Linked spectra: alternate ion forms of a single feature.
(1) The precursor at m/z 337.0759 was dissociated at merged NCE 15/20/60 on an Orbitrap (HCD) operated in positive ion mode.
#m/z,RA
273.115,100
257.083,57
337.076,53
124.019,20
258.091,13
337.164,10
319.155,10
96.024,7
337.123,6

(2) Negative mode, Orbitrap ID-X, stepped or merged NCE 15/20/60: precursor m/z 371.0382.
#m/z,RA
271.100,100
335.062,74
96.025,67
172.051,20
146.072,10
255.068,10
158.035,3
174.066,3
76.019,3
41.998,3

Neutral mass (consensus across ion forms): 336.0686 from 337.0759 as [M+H]+, 336.0688 from 371.0382 as [M+Cl]-
{"formula": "C14H13FN4O3S", "fragments": "from the [M+Cl]- precursor, 335.062 C14H12FN4O3S-, 271.100 C14H12FN4O-, 255.068 C13H8FN4O-, 146.072 C8H8N3-, 96.025 C5H3FN-", "smiles": "c1c(F)cncc1C(=O)Nc1ccc2c(c1)N(C)S(=O)(=O)N2C"}
